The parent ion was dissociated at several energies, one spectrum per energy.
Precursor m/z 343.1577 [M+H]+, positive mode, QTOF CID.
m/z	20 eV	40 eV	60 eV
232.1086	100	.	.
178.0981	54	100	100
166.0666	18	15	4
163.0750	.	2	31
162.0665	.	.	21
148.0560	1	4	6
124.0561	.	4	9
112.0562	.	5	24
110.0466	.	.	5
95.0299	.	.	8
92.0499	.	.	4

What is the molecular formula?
C18H19FN4O2
Annotated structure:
CCc1nn(CCC(=O)Nc2ccc(F)cc2)c(=O)c(C#N)c1CC
